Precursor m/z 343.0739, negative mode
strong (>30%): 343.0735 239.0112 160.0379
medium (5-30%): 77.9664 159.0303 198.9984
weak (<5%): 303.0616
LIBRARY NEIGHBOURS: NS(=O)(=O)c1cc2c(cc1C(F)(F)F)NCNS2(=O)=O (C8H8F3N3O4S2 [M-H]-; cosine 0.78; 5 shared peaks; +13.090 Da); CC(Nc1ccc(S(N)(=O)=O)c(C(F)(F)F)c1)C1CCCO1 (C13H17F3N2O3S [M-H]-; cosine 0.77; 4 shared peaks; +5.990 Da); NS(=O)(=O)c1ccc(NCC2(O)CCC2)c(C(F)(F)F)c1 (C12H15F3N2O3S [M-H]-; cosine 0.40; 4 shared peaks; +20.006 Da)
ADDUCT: [M-H]-
CANDIDATE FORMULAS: C18H17FN2S2 (-1.6 ppm), C15H15F3N2O2S (+1.6 ppm), C12H17Cl2F3N4 (+8.5 ppm); 110 CHNOPSFCl formulas within 10 ppm
FORMULA: C15H15F3N2O2S
FRAGMENTS: 198.9984 C7H4FN2O2S-; 160.0379 C7H5F3N-; 77.9664 NO2S-
RDBE: 8
SMILES: Cc1ccccc1CNc1ccc(S(N)(=O)=O)c(C(F)(F)F)c1
INSTRUMENT: Bruker timsTOF Pro 2
COLLISION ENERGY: 20/40/60 eV combined
CCS: 175.1
